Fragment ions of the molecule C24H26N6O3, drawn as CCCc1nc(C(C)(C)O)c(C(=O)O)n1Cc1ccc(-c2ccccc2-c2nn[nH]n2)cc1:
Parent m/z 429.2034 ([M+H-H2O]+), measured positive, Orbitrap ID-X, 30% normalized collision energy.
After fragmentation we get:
| m/z | rel. int. |
|---|---|
| 177.103 | 21 |
| 178.078 | 59 |
| 179.086 | 42 |
| 180.081 | 59 |
| 190.065 | 45 |
| 195.113 | 157 |
| 206.084 | 26 |
| 207.092 | 999 |
| 235.098 | 167 |
